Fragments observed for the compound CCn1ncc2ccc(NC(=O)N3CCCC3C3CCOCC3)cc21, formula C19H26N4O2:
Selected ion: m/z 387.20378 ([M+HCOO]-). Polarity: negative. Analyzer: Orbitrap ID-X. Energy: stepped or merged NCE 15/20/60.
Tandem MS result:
strong (>30%): 341.19826
medium (5-30%): 44.99771 131.04814 158.03522 160.08720
weak (<5%): 41.99806 186.06625
